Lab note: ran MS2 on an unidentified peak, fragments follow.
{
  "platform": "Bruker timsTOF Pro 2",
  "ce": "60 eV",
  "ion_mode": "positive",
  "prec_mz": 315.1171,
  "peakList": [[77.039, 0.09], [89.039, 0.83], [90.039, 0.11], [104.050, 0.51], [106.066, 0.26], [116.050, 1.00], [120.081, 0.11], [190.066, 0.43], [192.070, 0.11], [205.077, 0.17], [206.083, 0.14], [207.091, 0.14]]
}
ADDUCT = [M+H]+
FORMULA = C17H18N2O2S
SMILES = CCS(=O)(=O)c1ccccc1N(C)Cc1ccc(C#N)cc1
